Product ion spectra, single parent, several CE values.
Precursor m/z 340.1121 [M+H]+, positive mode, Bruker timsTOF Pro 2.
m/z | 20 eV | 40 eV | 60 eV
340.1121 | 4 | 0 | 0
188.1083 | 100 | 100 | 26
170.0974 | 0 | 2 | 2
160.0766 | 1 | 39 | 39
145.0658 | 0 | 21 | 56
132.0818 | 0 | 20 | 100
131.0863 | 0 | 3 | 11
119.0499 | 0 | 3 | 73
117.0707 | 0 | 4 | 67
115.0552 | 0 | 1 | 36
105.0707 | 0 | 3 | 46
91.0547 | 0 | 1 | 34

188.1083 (C12H14NO+) rules the low-energy spectrum, and 132.0818 (C9H10N+) rules the high-energy one.
Question: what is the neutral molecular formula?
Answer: C18H17N3O2S
Question: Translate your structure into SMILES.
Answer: c1ccc2c(c1)COC21CCN(Cc2nc(-c3ccsc3)no2)C1
